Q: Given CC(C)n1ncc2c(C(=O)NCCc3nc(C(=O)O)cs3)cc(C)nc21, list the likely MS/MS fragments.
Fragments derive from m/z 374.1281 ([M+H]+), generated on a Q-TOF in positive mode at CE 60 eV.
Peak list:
215.0931 5
192.0598 5
189.0775 22
187.0982 5
177.0776 14
175.1106 14
160.0509 5
138.0012 19
133.0637 100
132.0560 22
112.0220 11
105.0452 5
